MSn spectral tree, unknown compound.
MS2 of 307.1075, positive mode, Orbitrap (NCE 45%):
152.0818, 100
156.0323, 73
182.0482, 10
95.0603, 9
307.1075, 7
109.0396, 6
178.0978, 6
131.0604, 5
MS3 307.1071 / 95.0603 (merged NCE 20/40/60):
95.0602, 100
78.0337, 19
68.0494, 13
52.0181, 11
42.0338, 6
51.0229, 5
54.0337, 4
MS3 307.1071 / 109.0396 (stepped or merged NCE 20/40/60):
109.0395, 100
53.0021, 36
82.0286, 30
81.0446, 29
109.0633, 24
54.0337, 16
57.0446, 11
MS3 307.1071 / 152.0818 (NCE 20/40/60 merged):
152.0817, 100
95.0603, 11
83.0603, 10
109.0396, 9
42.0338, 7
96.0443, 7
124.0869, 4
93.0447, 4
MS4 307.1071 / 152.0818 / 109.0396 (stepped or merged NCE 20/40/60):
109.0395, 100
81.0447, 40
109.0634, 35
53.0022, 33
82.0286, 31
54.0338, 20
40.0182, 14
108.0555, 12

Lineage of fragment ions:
C13H16ClN6O+, minus C8H11ClN4 gives C5H5N2O+
C13H16ClN6O+, minus C6H6ClN3 gives C7H10N3O+, minus C2H5N gives C5H5N2O+
ADDUCT	[M+H]+
FORMULA	C13H15ClN6O
SMILES	C1CN(c2ncc(Cl)cn2)CCN1c1nccc(OC)n1
